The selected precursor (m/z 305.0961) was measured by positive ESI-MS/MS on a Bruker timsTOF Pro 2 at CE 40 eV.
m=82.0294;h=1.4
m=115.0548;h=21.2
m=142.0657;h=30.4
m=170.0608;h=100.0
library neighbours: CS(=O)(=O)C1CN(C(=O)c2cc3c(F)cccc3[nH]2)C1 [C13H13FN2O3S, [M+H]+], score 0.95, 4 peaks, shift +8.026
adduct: [M+H]+
candidate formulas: C15H14ClFN4 (-0.9 ppm), C15H16N2O3S (+2.2 ppm), C14H19Cl2FN2 (-6.9 ppm); 59 CHNOPSFCl formulas within 10 ppm
formula: C15H16N2O3S
smiles: CS(=O)(=O)C1CN(C(=O)c2c[nH]cc2-c2ccccc2)C1
